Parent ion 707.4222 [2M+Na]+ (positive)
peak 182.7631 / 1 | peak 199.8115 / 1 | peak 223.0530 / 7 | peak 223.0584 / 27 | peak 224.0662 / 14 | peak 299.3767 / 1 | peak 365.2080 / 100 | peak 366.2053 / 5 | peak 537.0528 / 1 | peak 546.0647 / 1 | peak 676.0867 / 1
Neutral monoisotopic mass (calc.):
342.2168
Determine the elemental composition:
C18H26N6O
Which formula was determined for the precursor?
C36H52N12NaO2+
Which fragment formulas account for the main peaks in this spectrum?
223.0584 C10H8N4NaO+
Annotation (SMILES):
n1ccc(NC(=O)N2CCN(C)CC2C(C)C)n1-c1cc(C)ccn1
Instrument:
Bruker timsTOF Pro 2
Which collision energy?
stepped 20/40/60 eV
Collision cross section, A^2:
266.7
